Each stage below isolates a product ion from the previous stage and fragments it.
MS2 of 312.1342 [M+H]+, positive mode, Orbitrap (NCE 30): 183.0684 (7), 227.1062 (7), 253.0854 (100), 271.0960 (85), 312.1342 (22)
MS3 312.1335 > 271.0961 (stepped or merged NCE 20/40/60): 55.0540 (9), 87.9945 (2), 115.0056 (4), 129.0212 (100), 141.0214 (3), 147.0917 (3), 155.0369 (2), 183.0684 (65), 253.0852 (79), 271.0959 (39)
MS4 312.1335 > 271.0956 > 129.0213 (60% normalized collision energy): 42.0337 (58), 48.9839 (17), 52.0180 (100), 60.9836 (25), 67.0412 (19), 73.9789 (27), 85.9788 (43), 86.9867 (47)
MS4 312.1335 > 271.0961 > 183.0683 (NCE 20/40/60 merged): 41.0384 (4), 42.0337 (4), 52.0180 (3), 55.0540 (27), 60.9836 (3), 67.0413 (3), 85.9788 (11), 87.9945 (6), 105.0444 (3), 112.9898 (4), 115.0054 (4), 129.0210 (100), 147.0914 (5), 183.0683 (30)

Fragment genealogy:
C12H19ClN7O+ -(C3H5)-> C9H14ClN7O+
Question: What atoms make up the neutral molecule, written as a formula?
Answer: C12H18ClN7O
Question: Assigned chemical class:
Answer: Organoheterocyclic compounds > Diazines > Pyrazines
Question: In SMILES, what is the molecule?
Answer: NC(N)=NC(=O)c1nc(Cl)c(N2CCCCCC2)nc1N
Question: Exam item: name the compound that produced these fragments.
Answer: n,n-hexamethyleneamiloride
